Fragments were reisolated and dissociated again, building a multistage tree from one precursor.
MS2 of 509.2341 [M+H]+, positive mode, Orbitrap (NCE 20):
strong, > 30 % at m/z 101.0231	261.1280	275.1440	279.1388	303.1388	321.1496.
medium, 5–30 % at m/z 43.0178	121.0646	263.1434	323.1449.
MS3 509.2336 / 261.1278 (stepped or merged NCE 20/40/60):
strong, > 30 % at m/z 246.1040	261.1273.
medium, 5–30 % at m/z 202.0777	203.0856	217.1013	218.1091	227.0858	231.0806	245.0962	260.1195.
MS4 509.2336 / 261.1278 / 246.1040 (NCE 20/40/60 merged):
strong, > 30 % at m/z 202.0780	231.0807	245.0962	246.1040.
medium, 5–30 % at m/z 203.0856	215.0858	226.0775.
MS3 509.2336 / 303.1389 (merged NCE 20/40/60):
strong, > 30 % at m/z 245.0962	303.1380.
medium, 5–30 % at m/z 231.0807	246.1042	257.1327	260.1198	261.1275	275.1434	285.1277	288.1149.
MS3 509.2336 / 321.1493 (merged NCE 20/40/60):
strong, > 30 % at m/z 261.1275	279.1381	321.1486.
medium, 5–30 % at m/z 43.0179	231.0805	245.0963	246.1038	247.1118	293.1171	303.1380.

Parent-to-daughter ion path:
C27H35F2O7+, minus C9H15FO4 gives C18H20FO3+
C27H35F2O7+, minus C9H13FO3 gives C18H22FO4+
{"formula": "C27H34F2O7", "class": "Lipids and lipid-like molecules > Steroids and steroid derivatives > Pregnane steroids", "smiles": "CCCC(=O)OC1(C(=O)COC(C)=O)CCC2C3CC(F)C4=CC(=O)C=CC4(C)C3(F)C(O)CC21C", "name": "difluprednate"}
